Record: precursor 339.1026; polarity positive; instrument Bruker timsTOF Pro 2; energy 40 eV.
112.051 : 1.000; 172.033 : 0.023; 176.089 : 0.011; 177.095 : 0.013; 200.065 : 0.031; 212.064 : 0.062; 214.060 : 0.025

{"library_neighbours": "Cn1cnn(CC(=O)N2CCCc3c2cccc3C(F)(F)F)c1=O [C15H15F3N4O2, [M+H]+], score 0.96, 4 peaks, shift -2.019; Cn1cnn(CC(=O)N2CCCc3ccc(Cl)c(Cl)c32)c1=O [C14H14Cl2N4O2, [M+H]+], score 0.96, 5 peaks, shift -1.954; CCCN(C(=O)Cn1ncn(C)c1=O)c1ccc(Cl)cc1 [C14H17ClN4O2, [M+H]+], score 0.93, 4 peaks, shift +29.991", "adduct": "[M+H]+", "candidate_formulas": "C16H20ClN2O2P (+0.7 ppm), C15H16ClFN4O2 (+2.2 ppm), C15H18F4O2S (-3.1 ppm), C10H22ClF2N2O4P (-6.1 ppm), C8H21ClFN4O5P (+9.2 ppm); 92 CHNOPSFCl formulas within 10 ppm", "formula": "C15H16ClFN4O2", "fragments": "212.064 C11H12ClFN+, 200.065 C10H12ClFN+", "smiles": "C1Cc2c(C)c(F)cc(Cl)c2N(C(=O)Cn2ncn(C)c2=O)C1"}
